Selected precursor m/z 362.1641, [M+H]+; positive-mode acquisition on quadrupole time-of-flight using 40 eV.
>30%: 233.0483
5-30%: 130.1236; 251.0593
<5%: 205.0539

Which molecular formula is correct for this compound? C19H24ClN3O2
Canonical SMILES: CC1CC(CO)CCN1C(=O)c1nc(-c2ccc(Cl)cc2)[nH]c1CC
Name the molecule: [(2S,4S)-1-[2-(4-chlorophenyl)-5-ethyl-1H-imidazole-4-carbonyl]-2-methylpiperidin-4-yl]methanol
